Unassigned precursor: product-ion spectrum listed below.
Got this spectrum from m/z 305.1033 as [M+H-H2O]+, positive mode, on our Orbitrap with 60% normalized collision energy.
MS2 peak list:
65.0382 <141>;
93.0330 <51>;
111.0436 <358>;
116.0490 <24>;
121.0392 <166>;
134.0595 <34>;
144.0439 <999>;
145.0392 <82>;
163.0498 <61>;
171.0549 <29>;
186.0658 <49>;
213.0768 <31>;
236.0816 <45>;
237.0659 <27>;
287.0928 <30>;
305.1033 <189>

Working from [M+H-H2O]+: M = 305.1033 + 17.0033 = 322.1066 Da.
There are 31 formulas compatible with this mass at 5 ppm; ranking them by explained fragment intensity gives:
C17H14N4O3 0.0 ppm, 100%
C14H15FN4O4 -3.6 ppm, 98%
C13H18F3N2O2P +2.4 ppm, 79%
C11H15N8O2P +3.2 ppm, 78%
C17H14N4O3 explains the most fragment signal, so it is taken as the formula (0.0 ppm, 13 rings plus double bonds).
Fragment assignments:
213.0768 C11H9N4O+, loss of C6H4O
186.0658 C10H8N3O+, loss of C7H5NO
93.0330 C6H5O+, loss of C11H8N4O
65.0382 C5H5+, loss of C12H8N4O2
Bond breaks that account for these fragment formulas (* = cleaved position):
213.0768 *Nc1nccc(Nc2ccccc2C(*)=O)n1
186.0658 *c1ccnc(Nc2cccc(O)c2)n1
93.0330 *c1cccc(O)c1
Result: 4-anilinopyrimidine 8c | C17H14N4O3 | O=C(O)c1ccccc1Nc1ccnc(Nc2cccc(O)c2)n1
